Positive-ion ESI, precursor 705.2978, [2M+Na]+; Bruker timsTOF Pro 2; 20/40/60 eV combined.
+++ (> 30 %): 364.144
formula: C19H20FN3O2
precursor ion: C38H40F2N6NaO4+
